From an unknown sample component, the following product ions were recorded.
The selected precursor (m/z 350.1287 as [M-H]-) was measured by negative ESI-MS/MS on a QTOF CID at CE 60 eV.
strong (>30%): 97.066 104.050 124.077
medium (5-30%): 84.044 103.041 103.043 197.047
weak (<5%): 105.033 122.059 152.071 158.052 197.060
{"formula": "C17H22ClN3O3", "smiles": "CN(C)C(=O)c1cc(NC(=O)CCCNC(=O)C2CC2)ccc1Cl"}
